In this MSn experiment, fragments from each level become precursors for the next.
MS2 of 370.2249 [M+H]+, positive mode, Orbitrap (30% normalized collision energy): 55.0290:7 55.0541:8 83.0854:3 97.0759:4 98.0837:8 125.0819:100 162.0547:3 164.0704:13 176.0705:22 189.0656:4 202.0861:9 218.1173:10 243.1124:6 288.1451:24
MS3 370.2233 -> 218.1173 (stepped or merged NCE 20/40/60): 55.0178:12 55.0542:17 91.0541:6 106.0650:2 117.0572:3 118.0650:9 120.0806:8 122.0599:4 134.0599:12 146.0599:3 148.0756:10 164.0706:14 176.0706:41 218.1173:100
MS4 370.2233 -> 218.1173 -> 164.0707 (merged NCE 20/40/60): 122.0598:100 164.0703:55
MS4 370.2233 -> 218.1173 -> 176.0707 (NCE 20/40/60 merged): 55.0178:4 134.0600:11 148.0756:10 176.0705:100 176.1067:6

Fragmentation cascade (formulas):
C20H28N5O2+ -(C7H12N4)-> C13H16NO2+ -(C4H6)-> C9H10NO2+
C20H28N5O2+ -(C7H12N4)-> C13H16NO2+ -(C3H6)-> C10H10NO2+
{"formula": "C20H27N5O2", "class": "Quinolines and derivatives / Quinolones and derivatives", "smiles": "O=C1CCc2cc(OCCCCc3nnnn3C3CCCCC3)ccc2N1", "name": "cilostazol"}
